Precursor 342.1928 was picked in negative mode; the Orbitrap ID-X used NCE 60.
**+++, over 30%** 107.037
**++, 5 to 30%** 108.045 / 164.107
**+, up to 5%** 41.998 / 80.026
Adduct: [M-H]-
Candidate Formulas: C10H29N7O4S (-0.3 ppm), C13H26ClN9 (+0.3 ppm), C18H25N5O2 (-2.2 ppm), C11H30FN7S2 (+3.7 ppm); 16 CHNOPSFCl formulas within 5 ppm
Formula: C18H25N5O2
Diagnostic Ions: 41.998 = cyanate
Rdbe: 9
Groups: urea; benzene ring
Smiles: C1(NC(=O)Nc2cccc(OCC(C)C)c2)CCc2nc(C)nn2C1
